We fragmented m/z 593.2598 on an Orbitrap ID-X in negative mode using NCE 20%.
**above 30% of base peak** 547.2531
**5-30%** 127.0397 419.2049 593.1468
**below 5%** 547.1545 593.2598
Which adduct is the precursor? [M+HCOO]-. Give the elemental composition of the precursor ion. C30H41O12-. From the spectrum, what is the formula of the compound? C29H40O10. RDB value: 10. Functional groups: lactone; aldehyde; alcohol; steroid-type tetracycle. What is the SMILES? CC1CC(O)C2(O)OC3CC4(C=O)C(CCC5C4CCC4(C)C(O)(C6=CC(=O)OC6)CCC54O)CC3OC2O1.
